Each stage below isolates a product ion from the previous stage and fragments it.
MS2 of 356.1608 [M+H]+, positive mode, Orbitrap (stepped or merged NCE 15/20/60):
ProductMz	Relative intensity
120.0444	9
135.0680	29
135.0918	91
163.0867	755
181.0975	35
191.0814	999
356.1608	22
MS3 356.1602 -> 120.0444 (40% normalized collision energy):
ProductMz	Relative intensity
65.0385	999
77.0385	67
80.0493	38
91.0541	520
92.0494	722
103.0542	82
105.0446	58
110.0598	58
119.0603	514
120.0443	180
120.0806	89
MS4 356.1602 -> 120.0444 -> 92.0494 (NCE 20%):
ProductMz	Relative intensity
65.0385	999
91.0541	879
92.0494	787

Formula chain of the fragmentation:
C19H22N3O4+ -(C12H16N2O3)-> C7H6NO+ -(CO)-> C6H6N+
{"formula": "C19H21N3O4", "smiles": "O=C(Cn1nc2c(cc1=O)CCCC2)NC(Cc1ccccc1)C(=O)O"}
